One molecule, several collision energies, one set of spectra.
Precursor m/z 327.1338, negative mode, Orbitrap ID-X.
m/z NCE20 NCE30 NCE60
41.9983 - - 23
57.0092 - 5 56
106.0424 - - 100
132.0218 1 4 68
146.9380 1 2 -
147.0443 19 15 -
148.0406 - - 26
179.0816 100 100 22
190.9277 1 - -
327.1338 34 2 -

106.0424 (C7H6O-) becomes the base peak at high energy, while 179.0816 (C9H11N2O2-) holds that role at low energy.
Adduct	[M-H]-
Formula	C18H20N2O4
Smiles	COc1ccc(CC(=O)NNC(=O)Cc2ccc(OC)cc2)cc1
